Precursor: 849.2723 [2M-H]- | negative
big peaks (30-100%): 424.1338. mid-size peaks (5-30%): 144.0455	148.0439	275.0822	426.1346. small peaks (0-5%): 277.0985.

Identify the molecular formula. C22H23N3O4S. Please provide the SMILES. O=C(NCc1ccccc1S(=O)(=O)N1CCCCC1)c1cc(O)nc2ccccc12. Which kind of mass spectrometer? Bruker timsTOF Pro 2. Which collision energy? 60 eV. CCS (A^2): 274.3.
